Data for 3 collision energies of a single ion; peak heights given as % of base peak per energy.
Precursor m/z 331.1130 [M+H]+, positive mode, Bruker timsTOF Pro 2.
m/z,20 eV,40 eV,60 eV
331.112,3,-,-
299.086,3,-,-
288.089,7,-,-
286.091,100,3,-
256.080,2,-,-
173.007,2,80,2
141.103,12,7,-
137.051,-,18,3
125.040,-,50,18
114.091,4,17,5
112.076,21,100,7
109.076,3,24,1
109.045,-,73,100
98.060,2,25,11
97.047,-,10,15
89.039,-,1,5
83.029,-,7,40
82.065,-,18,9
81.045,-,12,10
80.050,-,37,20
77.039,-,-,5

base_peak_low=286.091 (C13H17FNO3S+); base_peak_high=109.045 (C7H6F+)
fragments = 286.091 C13H17FNO3S+, 173.007 C7H6FO2S+, 141.103 C7H13N2O+, 114.091 C6H12NO+, 112.076 C6H10NO+, 109.076 C6H9N2+, 109.045 C7H6F+, 98.060 C5H8NO+
formula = C14H19FN2O4S
name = 1-(2-fluoro-4-methylbenzenesulfonyl)-2-(methoxymethyl)pyrrolidine-2-carboxamide
smiles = COCC1(C(N)=O)CCCN1S(=O)(=O)c1ccc(C)cc1F
